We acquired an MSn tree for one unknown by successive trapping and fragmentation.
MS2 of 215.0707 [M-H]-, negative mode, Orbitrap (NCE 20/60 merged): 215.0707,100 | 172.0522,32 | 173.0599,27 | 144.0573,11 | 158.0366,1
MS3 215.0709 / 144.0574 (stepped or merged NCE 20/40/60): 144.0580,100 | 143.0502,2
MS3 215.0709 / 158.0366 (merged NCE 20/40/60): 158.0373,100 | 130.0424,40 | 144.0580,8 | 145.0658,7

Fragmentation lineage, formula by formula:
C13H11O3-, minus C3H3O2 gives C10H8O-
C13H11O3-, minus C3H5O gives C10H6O2-
Formula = C13H12O3
Class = Benzenoids / Naphthalenes
Np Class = Polyketides; Naphthalenes; Naphthalenes and derivatives
Name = Nepodin
Smiles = CC(=O)c1c(C)cc2cccc(O)c2c1O
